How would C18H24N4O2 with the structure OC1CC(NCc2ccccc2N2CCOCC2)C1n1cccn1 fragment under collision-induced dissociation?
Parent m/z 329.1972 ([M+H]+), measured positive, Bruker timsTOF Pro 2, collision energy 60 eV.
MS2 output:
118.065: 999 C8H8N+;
91.054: 513 C7H7+;
120.081: 399 C8H10N+;
148.112: 349 C10H14N+;
146.097: 340 C10H12N+;
131.073: 301 C9H9N+;
117.058: 300 C8H7N+;
132.081: 257 C9H10N+
Ion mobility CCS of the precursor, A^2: 174.5
